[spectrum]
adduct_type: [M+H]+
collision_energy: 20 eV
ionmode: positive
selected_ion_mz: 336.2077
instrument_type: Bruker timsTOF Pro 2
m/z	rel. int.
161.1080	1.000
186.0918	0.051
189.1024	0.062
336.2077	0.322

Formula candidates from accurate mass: C18H26FN3O2 (-1.4 ppm), C21H25N3O (+2.0 ppm), C17H31ClFNO2 (-6.9 ppm); 19 CHNOPSFCl formulas within 10 ppm. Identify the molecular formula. C21H25N3O. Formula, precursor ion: C21H26N3O+. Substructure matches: amide; tertiary amine; benzene ring; pyridine. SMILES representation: CC1CCc2ccccc2N1C(=O)CN(Cc1ccccn1)C1CC1. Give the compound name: 2-{cyclopropyl[(pyridin-2-yl)methyl]amino}-1-(2-methyl-1,2,3,4-tetrahydroquinolin-1-yl)ethan-1-one.
